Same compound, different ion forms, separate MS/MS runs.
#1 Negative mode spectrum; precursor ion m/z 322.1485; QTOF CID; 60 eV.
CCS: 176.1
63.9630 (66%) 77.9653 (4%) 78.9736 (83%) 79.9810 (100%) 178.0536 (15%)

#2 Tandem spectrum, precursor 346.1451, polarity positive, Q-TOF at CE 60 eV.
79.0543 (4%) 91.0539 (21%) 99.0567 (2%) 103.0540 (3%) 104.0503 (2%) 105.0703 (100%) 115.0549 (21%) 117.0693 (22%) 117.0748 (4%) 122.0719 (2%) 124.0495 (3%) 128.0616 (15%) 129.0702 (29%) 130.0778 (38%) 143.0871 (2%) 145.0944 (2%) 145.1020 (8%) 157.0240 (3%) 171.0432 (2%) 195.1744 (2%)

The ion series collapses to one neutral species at 323.1558 from 322.1485 as [M-H]-, 323.1559 from 346.1451 as [M+Na]+.
Composition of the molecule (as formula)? C17H25NO3S
Peak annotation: from the [M+Na]+ precursor, 145.1020 C11H13+, 130.0778 C10H10+, 129.0702 C10H9+, 105.0703 C8H9+, 91.0539 C7H7+
Translate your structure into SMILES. Cc1ccccc1C(NS(=O)(=O)CC1CCOCC1)C1CC1
